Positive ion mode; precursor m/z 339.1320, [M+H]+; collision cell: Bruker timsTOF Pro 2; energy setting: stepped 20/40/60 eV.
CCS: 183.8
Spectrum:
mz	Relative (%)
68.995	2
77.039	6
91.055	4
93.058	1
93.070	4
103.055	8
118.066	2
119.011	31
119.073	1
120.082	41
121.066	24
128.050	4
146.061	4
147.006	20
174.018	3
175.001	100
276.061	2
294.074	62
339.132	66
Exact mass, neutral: 338.1242. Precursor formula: C17H18F3N2O2+. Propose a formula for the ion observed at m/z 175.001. C7H2F3O2+. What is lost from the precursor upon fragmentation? C2H7N (dimethylamine or ethylamine) to 294.074. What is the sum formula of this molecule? C17H17F3N2O2. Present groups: amide, phenol, tertiary amine, benzene ring, aryl fluoride. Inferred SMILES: c1(F)cc(C(=O)Nc2ccc(CCN(C)C)cc2)c(F)c(O)c1F.
